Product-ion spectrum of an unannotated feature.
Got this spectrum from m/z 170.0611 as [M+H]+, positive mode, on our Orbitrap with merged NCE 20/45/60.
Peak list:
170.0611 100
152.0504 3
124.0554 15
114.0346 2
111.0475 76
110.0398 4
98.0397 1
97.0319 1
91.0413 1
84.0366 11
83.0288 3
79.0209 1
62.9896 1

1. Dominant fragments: 124.0554 C7H7FN+; 111.0475 C6H6FN+; 110.0398 C6H5FN+
2. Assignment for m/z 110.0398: C6H5FN+
3. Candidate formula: C8H8FNO2
4. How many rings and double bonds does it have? 5
5. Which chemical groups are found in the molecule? carboxylic acid; pyridine; aryl fluoride
6. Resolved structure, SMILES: O=C(O)CCc1cncc(F)c1
